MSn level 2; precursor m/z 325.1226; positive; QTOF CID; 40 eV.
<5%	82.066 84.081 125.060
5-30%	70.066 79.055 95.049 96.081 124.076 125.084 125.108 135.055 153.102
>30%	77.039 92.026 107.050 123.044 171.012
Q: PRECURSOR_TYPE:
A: [M+H]+
Q: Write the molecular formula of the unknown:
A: C15H20N2O4S
Q: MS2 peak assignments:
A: 171.012 C7H7O3S+, 153.102 C8H13N2O+, 135.055 C7H7N2O+, 125.084 C7H11NO+, 107.050 C7H7O+, 92.026 C6H4O+, 79.055 C6H7+, 77.039 C6H5+
Q: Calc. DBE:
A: 7
Q: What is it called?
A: 4-methoxy-N-methyl-N-[2-oxo-1-(prop-2-en-1-yl)pyrrolidin-3-yl]benzene-1-sulfonamide
Q: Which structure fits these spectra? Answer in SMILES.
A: C=CCN1CCC(N(C)S(=O)(=O)c2ccc(OC)cc2)C1=O
